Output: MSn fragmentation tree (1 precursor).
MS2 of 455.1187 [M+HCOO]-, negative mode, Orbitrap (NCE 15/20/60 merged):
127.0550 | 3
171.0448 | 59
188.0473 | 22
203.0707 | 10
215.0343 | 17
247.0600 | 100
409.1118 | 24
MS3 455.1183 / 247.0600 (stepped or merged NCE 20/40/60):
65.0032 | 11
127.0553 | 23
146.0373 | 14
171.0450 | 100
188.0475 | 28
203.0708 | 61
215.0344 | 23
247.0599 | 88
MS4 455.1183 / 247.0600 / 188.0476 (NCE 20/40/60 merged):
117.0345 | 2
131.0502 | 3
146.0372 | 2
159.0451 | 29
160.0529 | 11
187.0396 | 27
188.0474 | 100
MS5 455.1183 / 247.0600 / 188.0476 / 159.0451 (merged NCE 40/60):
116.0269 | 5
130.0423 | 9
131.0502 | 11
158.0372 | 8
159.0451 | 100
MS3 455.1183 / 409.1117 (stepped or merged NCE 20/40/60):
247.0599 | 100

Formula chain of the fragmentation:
C20H23O12-, minus C7H12O7 gives C13H11O5-, minus C2H3O2 gives C11H8O3-, minus CHO gives C10H7O2-
C20H23O12-, minus CH2O2 gives C19H21O10-
Q: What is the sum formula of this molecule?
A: C19H22O10
Q: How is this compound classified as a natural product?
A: Polyketides; Cyclic polyketides; 2-pyrone derivatives
Q: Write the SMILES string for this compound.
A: O(c1cc(O)cc(C)c1-c1cc(OC)cc(=O)o1)C1OC(CO)C(O)C(O)C1O
Q: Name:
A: Aloenin
Q: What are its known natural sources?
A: Aloe arborescens, Aloe vera, Aloe nyeriensis and 21 more
